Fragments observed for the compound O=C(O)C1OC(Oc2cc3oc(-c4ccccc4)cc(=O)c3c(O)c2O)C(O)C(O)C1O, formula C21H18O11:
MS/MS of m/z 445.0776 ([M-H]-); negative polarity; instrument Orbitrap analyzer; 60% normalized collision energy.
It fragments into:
m=59.0133;h=11
m=65.0027;h=4
m=71.0132;h=9
m=85.0288;h=10
m=95.0131;h=4
m=99.0081;h=4
m=136.9872;h=9
m=139.0028;h=4
m=141.0701;h=4
m=166.9975;h=4
m=169.0649;h=14
m=171.0442;h=4
m=195.0439;h=8
m=197.0597;h=13
m=213.0544;h=6
m=223.0389;h=17
m=225.0546;h=6
m=241.0494;h=14
m=251.0336;h=11
m=269.0442;h=100
